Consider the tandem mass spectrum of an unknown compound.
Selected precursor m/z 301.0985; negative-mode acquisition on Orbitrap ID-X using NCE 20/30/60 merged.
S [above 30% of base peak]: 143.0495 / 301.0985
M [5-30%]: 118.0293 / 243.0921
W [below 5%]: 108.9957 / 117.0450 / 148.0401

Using [M-H]-, the arithmetic 301.0985 + 1.0073 gives 302.1058 Da for M.
Candidate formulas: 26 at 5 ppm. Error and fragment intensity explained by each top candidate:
C10H16FN6O2P +0.5 ppm, 100%
C19H14N2O2 +0.8 ppm, 98%
C11H18N4O4S +3.0 ppm, 100%
Rather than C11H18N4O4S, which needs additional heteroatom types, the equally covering C19H14N2O2 is selected (+0.8 ppm, RDBE 14).
Here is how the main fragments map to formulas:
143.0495 C10H7O-, loss of C9H6N2O
118.0293 C7H4NO-, loss of C12H9NO
Assigned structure N#Cc1ccccc1NC(=O)COc1ccc2ccccc2c1; molecular formula C19H14N2O2.
